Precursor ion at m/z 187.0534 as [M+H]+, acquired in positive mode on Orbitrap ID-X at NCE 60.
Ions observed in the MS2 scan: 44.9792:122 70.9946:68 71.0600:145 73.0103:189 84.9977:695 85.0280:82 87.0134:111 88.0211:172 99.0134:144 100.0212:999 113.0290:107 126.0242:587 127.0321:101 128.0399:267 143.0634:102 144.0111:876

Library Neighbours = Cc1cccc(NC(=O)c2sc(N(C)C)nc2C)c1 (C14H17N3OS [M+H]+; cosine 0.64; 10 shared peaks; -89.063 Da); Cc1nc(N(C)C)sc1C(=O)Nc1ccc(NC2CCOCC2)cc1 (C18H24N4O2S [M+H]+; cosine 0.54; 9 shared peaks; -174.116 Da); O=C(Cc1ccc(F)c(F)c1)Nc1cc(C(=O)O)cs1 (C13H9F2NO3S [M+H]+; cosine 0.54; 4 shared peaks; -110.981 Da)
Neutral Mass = 186.0463
Candidate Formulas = C7H10N2O2S (-0.9 ppm), C5H12FO4P (+2.1 ppm), C5H4F2N6 (-2.3 ppm), C4H8F2N2O4 (+4.9 ppm); 7 CHNOPSFCl formulas within 5 ppm
Formula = C7H10N2O2S
Precursor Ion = C7H11N2O2S+
Fragments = 144.0111 C5H6NO2S+, 100.0212 C4H6NS+, 84.9977 C3H3NS+
Smiles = Cc1nc(N(C)C)sc1C(=O)O
